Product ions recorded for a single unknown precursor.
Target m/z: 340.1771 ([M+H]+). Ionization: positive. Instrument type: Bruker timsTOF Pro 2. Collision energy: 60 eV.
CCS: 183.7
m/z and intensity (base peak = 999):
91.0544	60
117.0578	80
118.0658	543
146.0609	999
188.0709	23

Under [M+H]+, neutral M equals 340.1771 - 1.0073 = 339.1698 Da.
Taking C18H21N5O2 from the 33 candidates at 10 ppm (+0.9 ppm error, RDBE 11).
Here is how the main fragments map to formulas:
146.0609 C9H8NO+, loss of C9H14N4O
118.0658 C8H8N+, loss of C10H14N4O2
117.0578 C8H7N+, loss of C10H15N4O2
91.0544 C7H7+, loss of C11H15N5O2; benzyl/tropylium
Annotated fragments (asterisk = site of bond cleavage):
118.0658 *c1ccc2c(c1)CCN2*
117.0578 *c1ccc2c(c1)CCN2*
What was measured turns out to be CC(=O)N1CCc2cc(C(=O)N3CCCC(n4cncn4)C3)ccc21, i.e. C18H21N5O2.
